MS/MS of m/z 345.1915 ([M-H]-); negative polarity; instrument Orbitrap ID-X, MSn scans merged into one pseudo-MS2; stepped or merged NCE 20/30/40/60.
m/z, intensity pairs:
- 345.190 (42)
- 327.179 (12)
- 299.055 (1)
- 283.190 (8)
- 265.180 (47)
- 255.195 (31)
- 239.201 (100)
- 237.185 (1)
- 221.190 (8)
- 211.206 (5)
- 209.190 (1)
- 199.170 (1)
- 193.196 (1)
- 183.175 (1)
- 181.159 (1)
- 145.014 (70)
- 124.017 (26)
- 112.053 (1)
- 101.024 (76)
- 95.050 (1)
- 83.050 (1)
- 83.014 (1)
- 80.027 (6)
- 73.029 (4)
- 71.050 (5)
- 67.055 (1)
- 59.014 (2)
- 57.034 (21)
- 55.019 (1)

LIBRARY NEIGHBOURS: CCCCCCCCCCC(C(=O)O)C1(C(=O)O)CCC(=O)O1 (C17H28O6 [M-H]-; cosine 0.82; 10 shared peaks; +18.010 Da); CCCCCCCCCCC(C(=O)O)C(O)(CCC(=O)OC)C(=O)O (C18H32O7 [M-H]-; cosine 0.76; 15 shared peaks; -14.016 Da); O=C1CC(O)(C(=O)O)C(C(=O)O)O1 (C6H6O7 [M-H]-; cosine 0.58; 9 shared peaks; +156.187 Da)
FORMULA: C17H30O7
NEUTRAL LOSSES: H2O (water) to 327.179
CLASS: Carboxylic acids and derivatives / Tricarboxylic acids and derivatives
NP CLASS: Fatty acids; Fatty Acids and Conjugates
SMILES: CCCCCCCCCCC(C(=O)O)C(O)(CCC(=O)O)C(=O)O
NAME: (3S,4S)-3-hydroxytetradecane-1,3,4-tricarboxylic acid
REPORTED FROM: Artemisia granatensis
